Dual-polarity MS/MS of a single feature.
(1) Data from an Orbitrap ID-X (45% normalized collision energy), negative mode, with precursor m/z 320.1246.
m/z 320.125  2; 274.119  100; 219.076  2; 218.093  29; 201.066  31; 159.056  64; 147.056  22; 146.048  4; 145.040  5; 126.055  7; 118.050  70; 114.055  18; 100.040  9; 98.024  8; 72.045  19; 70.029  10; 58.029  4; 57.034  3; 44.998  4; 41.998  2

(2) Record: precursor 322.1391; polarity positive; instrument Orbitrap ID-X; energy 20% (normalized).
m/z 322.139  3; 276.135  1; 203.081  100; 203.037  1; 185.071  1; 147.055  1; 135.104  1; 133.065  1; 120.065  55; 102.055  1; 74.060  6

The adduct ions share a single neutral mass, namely 321.1319 from 320.1246 as [M-H]-, 321.1318 from 322.1391 as [M+H]+.
Elemental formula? C15H19N3O5. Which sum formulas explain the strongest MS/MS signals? from the [M-H]- precursor, 274.119 C14H16N3O3-, 218.093 C11H12N3O2-, 201.066 C11H9N2O2-, 159.056 C9H7N2O-, 118.050 C4H8NO3-. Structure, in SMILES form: CC(O)(CNC(=O)CCCc1ccc2[nH]c(=O)[nH]c2c1)C(=O)O.
